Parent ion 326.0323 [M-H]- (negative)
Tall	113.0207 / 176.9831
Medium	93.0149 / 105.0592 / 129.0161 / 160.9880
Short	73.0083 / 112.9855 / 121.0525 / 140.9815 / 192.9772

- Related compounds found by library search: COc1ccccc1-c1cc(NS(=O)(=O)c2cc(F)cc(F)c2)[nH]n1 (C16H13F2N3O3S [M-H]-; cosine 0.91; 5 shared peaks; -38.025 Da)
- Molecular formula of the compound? C14H11F2NO4S
- Annotate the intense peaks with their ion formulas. 176.9831 C6H3F2O2S-, 113.0207 C6H3F2-, 93.0149 C6H2F-
- What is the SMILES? CN(c1ccc(C(=O)O)cc1)S(=O)(=O)c1cc(F)cc(F)c1
- MS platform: Bruker timsTOF Pro 2
- Energy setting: 40 eV
- Collision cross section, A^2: 173.7
